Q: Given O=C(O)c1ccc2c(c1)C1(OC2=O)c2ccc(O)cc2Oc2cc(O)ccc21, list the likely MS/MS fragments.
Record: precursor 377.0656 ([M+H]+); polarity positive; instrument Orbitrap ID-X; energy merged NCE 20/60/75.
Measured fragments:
202.078 = 0.208; 203.085 = 0.123; 215.086 = 0.108; 231.080 = 0.220; 257.060 = 0.071; 258.068 = 0.152
259.075 = 0.150; 271.075 = 0.077; 275.070 = 0.062; 286.063 = 0.075; 287.070 = 0.346; 289.086 = 0.097
315.065 = 0.074; 331.060 = 0.175; 333.076 = 0.191; 377.066 = 1.000
